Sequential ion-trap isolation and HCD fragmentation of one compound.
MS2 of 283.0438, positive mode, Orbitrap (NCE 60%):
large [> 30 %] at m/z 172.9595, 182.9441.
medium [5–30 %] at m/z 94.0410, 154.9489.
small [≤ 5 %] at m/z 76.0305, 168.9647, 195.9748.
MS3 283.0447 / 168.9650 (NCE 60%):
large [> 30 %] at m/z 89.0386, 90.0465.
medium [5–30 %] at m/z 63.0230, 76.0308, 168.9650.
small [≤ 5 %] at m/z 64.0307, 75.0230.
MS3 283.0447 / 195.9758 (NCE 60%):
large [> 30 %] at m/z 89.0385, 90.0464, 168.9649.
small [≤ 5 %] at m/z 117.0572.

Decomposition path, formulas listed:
C12H16BrN2O+, minus C4H9NO gives C8H7BrN+
Adduct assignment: [M+H]+. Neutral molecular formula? C12H15BrN2O. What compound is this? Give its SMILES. NCC1CCN(C(=O)c2ccc(Br)cc2)C1.
